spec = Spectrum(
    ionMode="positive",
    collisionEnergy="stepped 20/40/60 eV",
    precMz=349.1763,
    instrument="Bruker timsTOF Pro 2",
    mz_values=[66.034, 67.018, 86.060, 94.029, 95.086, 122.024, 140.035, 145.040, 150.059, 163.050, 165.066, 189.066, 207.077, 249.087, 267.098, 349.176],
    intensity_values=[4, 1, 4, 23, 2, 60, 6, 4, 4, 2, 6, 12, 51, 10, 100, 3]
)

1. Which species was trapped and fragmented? [M+H]+
2. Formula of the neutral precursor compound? C18H24N2O5
3. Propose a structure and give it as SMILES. O=C(O)CC1COCCN1C(=O)c1ccnc(OC2CCCCC2)c1
